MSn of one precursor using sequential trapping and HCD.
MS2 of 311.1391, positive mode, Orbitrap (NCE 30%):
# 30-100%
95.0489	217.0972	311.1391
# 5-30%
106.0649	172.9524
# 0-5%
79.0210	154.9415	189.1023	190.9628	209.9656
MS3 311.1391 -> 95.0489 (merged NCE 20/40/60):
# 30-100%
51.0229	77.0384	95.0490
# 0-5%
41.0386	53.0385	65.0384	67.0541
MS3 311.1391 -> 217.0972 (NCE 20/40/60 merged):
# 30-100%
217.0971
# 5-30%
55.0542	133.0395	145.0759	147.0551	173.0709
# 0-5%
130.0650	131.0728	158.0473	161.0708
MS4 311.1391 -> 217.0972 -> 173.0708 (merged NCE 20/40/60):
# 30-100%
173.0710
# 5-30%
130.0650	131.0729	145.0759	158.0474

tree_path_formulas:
C18H19N2O3+ -(C12H12N2O2)-> C6H7O+
C18H19N2O3+ -(C6H6O)-> C12H13N2O2+ -(C2H4O)-> C10H9N2O+
adduct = [M+H]+
formula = C18H18N2O3
smiles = O=C(Nc1ccc(N2CCCCC2=O)cc1)Oc1ccccc1
